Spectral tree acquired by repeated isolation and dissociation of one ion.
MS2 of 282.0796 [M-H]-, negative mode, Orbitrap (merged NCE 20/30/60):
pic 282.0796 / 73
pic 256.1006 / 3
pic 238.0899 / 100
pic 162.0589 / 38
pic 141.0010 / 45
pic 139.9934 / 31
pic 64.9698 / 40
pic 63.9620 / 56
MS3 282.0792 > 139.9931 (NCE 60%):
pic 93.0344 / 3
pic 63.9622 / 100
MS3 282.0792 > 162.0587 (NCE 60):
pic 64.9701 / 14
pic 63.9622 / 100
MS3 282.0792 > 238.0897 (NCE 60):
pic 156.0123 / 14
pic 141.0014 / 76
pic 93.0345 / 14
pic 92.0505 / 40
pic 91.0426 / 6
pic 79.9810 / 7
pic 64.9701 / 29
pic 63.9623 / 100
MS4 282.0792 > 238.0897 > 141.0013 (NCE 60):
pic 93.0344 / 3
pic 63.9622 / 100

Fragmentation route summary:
C13H16NO4S- -(C7H12NO2)-> C6H4O2S-
C13H16NO4S- -(C7H4O2)-> C6H12NO2S-
C13H16NO4S- -(CO2)-> C12H16NO2S- -(C6H11N)-> C6H5O2S-
{"formula": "C13H17NO4S", "smiles": "CC1CCN(S(=O)(=O)c2ccc(C(=O)O)cc2)CC1"}
